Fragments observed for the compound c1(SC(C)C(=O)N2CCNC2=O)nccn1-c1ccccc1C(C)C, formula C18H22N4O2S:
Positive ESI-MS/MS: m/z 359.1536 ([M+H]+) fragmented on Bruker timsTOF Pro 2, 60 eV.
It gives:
(87.0554, 100) [C3H7N2O+]
(99.0554, 34) [C4H7N2O+]
(118.0654, 35)
(143.0734, 24)
(145.0782, 21)
(169.0764, 22) [C11H9N2+]
(170.0843, 19) [C11H10N2+]
(171.0923, 36) [C11H11N2+]
(177.0487, 42) [C9H9N2S+]
(197.1082, 21)
(203.0641, 57) [C11H11N2S+]
(245.1114, 42) [C14H17N2S+]
Collision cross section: 184.0
